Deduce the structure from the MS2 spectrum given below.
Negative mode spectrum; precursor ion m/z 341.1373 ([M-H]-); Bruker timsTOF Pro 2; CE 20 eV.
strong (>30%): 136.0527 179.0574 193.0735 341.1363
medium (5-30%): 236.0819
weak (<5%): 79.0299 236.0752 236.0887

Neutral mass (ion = [M-H]-): 341.1373 + 1.0073 = 342.1446 Da.
Elemental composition C16H18N6O3 (+1.6 ppm, RDBE 11), picked from 61 formulas within 10 ppm.
Subformula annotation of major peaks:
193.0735 C8H9N4O2-, loss of C8H8N2O
179.0574 C7H7N4O2-, loss of C9H10N2O
These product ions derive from Cn1c(=O)c2c(ncn2CC(=O)NCCc2ccccn2)n(C)c1=O, molecular formula C16H18N6O3.
